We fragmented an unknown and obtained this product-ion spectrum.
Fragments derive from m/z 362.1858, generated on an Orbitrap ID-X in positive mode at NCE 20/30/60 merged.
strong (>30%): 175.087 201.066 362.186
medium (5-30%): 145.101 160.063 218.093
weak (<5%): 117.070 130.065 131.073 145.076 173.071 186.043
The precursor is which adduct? [M+H]+
Which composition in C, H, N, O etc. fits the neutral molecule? C22H23N3O2
SMILES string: Cn1c(=O)ccc2ccc(NC(=O)NC3(C)CCCc4ccccc43)cc21
